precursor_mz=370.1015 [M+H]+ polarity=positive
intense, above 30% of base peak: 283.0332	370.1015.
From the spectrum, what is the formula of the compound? C16H14F3N3O4. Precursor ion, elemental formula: C16H15F3N3O4+. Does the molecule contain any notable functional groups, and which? carboxylic acid; amide; benzene ring; morpholine; pyrazole; trifluoromethyl. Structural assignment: O=C(O)c1cnn(-c2ccc(C(=O)N3CCOCC3)cc2)c1C(F)(F)F. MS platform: Bruker timsTOF Pro 2. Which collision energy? 20 eV. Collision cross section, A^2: 184.7.
